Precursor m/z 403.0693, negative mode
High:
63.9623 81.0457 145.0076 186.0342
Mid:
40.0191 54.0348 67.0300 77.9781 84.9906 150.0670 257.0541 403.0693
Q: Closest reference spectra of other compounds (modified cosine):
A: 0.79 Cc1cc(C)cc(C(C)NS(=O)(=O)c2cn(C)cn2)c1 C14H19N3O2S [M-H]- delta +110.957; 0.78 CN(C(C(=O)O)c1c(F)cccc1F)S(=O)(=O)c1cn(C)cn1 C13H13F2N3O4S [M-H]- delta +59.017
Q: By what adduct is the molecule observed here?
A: [M-H]-
Q: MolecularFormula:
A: C15H15F3N4O4S
Q: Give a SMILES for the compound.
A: Cn1cnc(S(=O)(=O)NC2CCN(c3cccc(OC(F)(F)F)c3)C2=O)c1
Q: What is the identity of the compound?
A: 1-methyl-N-{2-oxo-1-[3-(trifluoromethoxy)phenyl]pyrrolidin-3-yl}-1H-imidazole-4-sulfonamide
Q: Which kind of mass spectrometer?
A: Orbitrap ID-X, MSn scans merged into one pseudo-MS2
Q: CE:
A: merged NCE 20/30/40/60
